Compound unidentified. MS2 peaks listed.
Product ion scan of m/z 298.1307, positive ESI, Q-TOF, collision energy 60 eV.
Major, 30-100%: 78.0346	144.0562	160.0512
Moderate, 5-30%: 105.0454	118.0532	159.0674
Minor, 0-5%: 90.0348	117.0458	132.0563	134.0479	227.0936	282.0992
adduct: [M+H]+
formula: C15H15N5O2
smiles: n1c(-c2cnc3ccccn23)noc1C1(C)CCC(=O)NC1
